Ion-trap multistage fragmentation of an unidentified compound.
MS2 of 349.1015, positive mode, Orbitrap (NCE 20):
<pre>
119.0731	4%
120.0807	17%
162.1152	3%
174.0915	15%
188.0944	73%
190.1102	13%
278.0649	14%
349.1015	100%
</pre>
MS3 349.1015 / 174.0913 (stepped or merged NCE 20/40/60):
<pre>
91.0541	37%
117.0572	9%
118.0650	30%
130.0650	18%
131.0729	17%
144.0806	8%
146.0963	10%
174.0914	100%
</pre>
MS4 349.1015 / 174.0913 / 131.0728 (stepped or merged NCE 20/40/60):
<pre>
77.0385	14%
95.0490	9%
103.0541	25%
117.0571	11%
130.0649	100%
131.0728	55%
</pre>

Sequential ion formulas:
C17H18FN2O3S+, minus C6H6FNO2S gives C11H12NO+, minus C2H3O gives C9H9N+
Question: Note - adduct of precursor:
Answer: [M+H]+
Question: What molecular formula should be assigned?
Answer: C17H17FN2O3S
Question: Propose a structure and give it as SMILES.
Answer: Cc1ccc(N2CCC(NS(=O)(=O)c3cccc(F)c3)C2=O)cc1
Question: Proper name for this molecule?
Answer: 3-FLUORO-N-[1-(4-METHYLPHENYL)-2-OXOPYRROLIDIN-3-YL]BENZENE-1-SULFONAMIDE
